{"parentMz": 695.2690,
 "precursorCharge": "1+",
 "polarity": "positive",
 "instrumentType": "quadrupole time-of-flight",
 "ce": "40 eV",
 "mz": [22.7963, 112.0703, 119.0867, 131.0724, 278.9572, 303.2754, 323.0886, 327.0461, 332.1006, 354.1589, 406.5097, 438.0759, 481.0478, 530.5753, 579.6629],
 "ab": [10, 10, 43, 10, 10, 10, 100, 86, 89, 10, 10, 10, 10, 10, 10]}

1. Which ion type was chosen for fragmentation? [2M+H]+
2. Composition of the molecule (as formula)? C17H21N3O3S
3. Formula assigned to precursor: C34H43N6O6S2+
4. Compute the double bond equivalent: 9
5. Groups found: sulfone; urea; benzene ring; pyridine
6. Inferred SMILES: Cc1cccc(C)c1CN(C)C(=O)Nc1cc(S(C)(=O)=O)ccn1
7. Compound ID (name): 3-[(2,6-dimethylphenyl)methyl]-1-(4-methanesulfonylpyridin-2-yl)-3-methylurea
